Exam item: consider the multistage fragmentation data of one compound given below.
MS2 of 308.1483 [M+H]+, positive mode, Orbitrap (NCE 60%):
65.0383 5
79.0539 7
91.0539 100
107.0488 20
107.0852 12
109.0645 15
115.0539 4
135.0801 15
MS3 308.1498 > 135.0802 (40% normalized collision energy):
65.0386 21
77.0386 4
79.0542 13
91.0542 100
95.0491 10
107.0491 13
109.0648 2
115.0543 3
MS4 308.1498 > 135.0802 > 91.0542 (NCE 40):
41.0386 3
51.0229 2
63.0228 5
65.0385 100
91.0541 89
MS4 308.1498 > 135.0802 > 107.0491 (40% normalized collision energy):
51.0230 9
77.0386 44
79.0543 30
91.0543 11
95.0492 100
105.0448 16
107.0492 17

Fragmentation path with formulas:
C16H22NO5+ -(C7H11NO4)-> C9H11O+ -(C2H4O)-> C7H7+
C16H22NO5+ -(C7H11NO4)-> C9H11O+ -(C2H4)-> C7H7O+
formula: C16H21NO5
smiles: CCOc1ccccc1CNC(=O)C1CC(C)C(C(=O)O)O1
